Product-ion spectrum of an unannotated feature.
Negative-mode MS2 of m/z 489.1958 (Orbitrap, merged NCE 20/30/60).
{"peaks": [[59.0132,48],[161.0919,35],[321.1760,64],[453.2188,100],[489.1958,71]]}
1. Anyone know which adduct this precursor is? [M+Cl]-
2. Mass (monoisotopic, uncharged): 454.2275
3. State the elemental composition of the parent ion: C17H34ClN4O10-
4. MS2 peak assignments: 453.2188 C17H33N4O10-; 321.1760 C12H25N4O6-; 161.0919 C6H13N2O3-; 59.0132 C2H3O2-
5. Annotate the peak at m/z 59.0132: C2H3O2-
6. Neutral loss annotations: ClH (hydrogen chloride) to 453.2188
7. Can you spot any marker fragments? 59.0132 = acetate or sugar cross-ring ion
8. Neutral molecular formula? C17H34N4O10
9. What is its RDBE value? 3
10. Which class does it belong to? Organic oxygen compounds > Organooxygen compounds > Carbohydrates and carbohydrate conjugates
11. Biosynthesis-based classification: Carbohydrates > Polyols > Amino cyclitols
12. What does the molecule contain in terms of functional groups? alcohol; primary amine; glycoside
13. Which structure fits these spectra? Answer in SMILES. OC1C(CO)OC(OC2C(O)C(N)CC(N)C2OC2OC(CN)C(O)C(O)C2N)C1O
14. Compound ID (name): ribostamycin
15. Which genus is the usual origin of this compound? Streptomyces
